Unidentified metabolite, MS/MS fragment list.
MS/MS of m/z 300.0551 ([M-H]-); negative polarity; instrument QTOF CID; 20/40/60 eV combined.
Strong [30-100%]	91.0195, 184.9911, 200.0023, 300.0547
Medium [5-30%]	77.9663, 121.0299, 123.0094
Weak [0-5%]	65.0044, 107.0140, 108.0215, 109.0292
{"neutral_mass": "301.0620", "precursor_ion": "C12H14NO6S-", "fragments": "200.0023 C7H6NO4S-, 184.9911 C7H5O4S-, 121.0299 C7H5O2-, 108.0215 C6H4O2-, 91.0195 C6H3O-, 77.9663 NO2S-, 65.0044 C4HO-", "formula": "C12H15NO6S", "rdbe": "6", "groups": "carboxylic acid, sulfonamide, benzene ring", "smiles": "CC(C)C(NS(=O)(=O)c1cccc2c1OCO2)C(=O)O", "name": "(2R)-2-(1,3-dioxaindane-4-sulfonamido)-3-methylbutanoic acid"}
